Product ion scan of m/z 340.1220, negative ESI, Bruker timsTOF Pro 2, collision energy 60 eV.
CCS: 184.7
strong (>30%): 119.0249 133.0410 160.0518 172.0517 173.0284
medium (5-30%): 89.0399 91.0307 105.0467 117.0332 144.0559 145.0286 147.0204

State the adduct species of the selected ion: [M-H]-
Predicted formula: C17H16FN5O2
What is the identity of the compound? 3-fluoro-N-[4-methoxy-3-(5-methyl-1H-1,2,3,4-tetrazol-1-yl)phenyl]-4-methylbenzamide
Please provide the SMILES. COc1ccc(NC(=O)c2ccc(C)c(F)c2)cc1-n1nnnc1C
